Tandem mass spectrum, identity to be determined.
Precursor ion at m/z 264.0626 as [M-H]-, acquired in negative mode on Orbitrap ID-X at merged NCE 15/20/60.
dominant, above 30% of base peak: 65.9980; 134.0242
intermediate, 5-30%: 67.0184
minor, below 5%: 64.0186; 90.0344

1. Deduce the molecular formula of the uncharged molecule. C11H11N3O5
2. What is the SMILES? NC(=O)C(O)CNC(=O)c1cc(-c2ccco2)on1
